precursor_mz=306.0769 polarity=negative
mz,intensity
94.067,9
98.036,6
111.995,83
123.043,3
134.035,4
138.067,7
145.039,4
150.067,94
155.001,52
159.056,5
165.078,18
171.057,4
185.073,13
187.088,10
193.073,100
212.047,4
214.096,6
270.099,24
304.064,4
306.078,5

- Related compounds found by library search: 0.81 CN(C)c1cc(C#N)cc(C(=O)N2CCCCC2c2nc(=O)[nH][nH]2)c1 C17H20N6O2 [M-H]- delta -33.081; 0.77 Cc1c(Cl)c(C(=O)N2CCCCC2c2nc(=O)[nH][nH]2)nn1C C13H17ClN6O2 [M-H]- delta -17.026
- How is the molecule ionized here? [M-H]-
- Candidate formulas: C13H14ClN5O2 (+1.9 ppm), C11H10F5N5 (-4.8 ppm), C19H9N5 (-5.3 ppm), C7H16ClF2N5O4 (-5.6 ppm), C14H9N7O2 (+7.8 ppm); 57 CHNOPSFCl formulas within 10 ppm
- What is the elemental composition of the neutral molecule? C13H14ClN5O2
- Precursor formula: C13H13ClN5O2-
- Top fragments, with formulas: 270.099 C13H12N5O2-, 193.073 C8H9N4O2-, 187.088 C11H11N2O-, 185.073 C11H9N2O-, 165.078 C7H9N4O-, 155.001 C6H4ClN2O-, 150.067 C7H8N3O-, 111.995 C5H3ClN-
- Determine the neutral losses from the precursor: ClH (hydrogen chloride) to 270.099
- Compound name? 5-[1-(5-chloropyridine-3-carbonyl)piperidin-2-yl]-2,3-dihydro-1H-1,2,4-triazol-3-one
- Which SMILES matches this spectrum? O=C(c1cncc(Cl)c1)N1CCCCC1c1nc(=O)[nH][nH]1
- Instrument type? Bruker timsTOF Pro 2
- Collision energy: 40 eV
- CCS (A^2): 171.2
